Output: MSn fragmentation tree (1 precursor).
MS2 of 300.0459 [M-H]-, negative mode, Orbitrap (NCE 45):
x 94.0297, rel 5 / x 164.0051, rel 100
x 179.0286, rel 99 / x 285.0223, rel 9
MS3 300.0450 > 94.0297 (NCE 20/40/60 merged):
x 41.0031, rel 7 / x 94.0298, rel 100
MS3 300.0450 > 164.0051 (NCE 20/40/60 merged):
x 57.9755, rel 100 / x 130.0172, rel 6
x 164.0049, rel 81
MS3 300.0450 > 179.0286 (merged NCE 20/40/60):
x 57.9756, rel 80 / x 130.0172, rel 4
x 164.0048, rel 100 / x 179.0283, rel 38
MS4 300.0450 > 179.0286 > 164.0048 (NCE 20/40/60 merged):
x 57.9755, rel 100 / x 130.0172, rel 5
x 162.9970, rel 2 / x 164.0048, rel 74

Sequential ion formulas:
C14H10N3O3S- -(C9H6N2O2S)-> C5H4NO-
C14H10N3O3S- -(C7H6NO2)-> C7H4N2OS-
C14H10N3O3S- -(C6H3NO2)-> C8H7N2OS- -(CH3)-> C7H4N2OS-
- Give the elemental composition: C14H11N3O3S
- Proposed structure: COc1ccc2nc(Nc3ncccc3C(=O)O)sc2c1
